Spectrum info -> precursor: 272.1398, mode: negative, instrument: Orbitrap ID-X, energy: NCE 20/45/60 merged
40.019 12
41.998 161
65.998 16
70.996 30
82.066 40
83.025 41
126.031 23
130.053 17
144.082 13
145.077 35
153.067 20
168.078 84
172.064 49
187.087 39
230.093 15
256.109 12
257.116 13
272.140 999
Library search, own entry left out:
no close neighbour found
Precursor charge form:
[M-H]-
Formula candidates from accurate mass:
C10H20ClN7 (+0.8 ppm), C15H19N3O2 (-2.4 ppm), C10H19F4N3O (+2.4 ppm), C7H21ClFN7O (-3.4 ppm); 7 CHNOPSFCl formulas within 5 ppm
What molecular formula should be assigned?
C15H19N3O2
Which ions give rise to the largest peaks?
168.078 C7H10N3O2-; 83.025 C3H3N2O-; 41.998 CNO-
In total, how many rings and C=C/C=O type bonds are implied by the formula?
8
Which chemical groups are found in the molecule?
benzene ring; pyrimidine
Best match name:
Mavacamten
SMILES:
CC(Nc1cc(=O)n(C(C)C)c(=O)[nH]1)c1ccccc1
